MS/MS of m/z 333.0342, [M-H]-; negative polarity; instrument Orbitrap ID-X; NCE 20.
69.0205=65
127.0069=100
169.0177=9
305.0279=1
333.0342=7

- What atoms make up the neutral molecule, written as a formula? C13H11ClN6OS
- Fragment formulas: 169.0177 C7H6ClN2O-, 127.0069 C5H4ClN2-, 69.0205 CHN4-
- Structure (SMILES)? O=C(CC(c1ccsc1)n1cnnn1)Nc1ccc(Cl)cn1
